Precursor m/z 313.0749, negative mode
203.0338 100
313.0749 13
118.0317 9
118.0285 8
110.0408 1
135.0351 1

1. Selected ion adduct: [M-H]-
2. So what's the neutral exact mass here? 314.0815
3. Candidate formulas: C15H11FN4O3 (+2.1 ppm), C12H16Cl2N6 (+2.6 ppm), C18H18OS2 (+7.2 ppm), C10H18O11 (-8.7 ppm); 63 CHNOPSFCl formulas within 10 ppm
4. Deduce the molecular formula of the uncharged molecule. C15H11FN4O3
5. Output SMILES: c1(-c2noc(CNc3cccc(F)c3)n2)cccc([N+](=O)[O-])c1
6. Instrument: Bruker timsTOF Pro 2
7. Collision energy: 20/40/60 eV combined
8. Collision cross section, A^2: 171.4
